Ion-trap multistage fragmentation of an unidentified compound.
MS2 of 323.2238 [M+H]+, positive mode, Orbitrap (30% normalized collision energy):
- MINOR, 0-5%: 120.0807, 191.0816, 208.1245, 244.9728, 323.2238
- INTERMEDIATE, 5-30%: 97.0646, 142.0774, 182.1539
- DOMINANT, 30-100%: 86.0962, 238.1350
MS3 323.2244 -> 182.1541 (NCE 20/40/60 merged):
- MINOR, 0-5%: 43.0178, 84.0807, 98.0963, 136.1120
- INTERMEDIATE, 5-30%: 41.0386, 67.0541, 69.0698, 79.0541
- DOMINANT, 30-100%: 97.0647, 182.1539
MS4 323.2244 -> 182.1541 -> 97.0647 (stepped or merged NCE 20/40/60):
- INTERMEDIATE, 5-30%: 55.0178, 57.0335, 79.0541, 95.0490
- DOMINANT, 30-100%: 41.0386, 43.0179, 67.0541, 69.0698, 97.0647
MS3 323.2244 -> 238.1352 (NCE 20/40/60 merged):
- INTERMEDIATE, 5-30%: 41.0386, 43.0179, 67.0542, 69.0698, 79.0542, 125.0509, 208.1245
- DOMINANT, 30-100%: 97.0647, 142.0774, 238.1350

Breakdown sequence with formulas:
C17H28FN4O+ -(C6H8FN3)-> C11H20NO+ -(C5H11N)-> C6H9O+
C17H28FN4O+ -(C5H11N)-> C12H17FN3O+
{"formula": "C17H27FN4O", "smiles": "O1CCC(CNc2nc(C)nc(C)c2F)(N2CCCCC2)CC1"}
